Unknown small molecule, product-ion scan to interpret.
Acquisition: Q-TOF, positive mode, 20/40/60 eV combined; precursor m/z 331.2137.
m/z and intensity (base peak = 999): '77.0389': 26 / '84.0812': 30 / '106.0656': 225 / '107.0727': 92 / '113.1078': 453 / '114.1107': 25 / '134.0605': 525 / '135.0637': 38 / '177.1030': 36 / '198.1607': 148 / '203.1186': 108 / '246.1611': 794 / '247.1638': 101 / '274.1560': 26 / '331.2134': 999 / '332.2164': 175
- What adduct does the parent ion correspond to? [M+H]+
- What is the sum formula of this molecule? C18H26N4O2
- Structure, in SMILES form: Cc1ccc(CC(=O)N2CCN(C(C)C(=O)NC3CC3)CC2)cn1
